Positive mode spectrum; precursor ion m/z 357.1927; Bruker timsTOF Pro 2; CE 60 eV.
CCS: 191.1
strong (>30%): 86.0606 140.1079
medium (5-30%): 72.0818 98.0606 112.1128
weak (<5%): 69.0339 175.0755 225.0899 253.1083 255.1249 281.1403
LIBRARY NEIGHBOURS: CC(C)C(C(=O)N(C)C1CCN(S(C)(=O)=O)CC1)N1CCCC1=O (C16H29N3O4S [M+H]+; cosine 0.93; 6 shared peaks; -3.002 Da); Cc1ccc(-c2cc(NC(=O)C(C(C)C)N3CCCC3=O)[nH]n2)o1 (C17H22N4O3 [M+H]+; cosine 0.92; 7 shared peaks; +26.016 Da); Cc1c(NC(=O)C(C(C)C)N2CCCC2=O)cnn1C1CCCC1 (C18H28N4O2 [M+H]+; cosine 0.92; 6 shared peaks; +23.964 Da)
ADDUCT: [M+H]+
FORMULA: C19H24N4O3
FRAGMENTS: 140.1079 C8H14NO+, 112.1128 C7H14N+, 98.0606 C5H8NO+, 86.0606 C4H8NO+, 72.0818 C4H10N+
RDBE: 10
GROUPS: amide, lactam, methoxy, benzene ring, pyrazole
SMILES: COc1ccccc1-c1cc(NC(=O)C(C(C)C)N2CCCC2=O)n[nH]1
